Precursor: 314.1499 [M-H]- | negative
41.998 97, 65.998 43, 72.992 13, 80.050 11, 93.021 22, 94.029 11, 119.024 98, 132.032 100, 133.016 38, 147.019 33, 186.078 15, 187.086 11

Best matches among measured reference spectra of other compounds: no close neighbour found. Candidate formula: C17H21N3O3. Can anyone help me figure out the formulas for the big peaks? 133.016 C7H3NO2-, 132.032 C7H4N2O-, 119.024 C6H3N2O-, 65.998 C3NO-, 41.998 CNO-. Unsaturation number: 9. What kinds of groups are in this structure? amide, pyridine. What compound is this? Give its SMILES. CC(C)(C)c1cc(NC(=O)c2ccnc(OCC3CC3)c2)on1. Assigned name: N-(3-tert-butyl-1,2-oxazol-5-yl)-2-(cyclopropylmethoxy)pyridine-4-carboxamide. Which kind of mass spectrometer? Orbitrap ID-X. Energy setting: NCE 60.
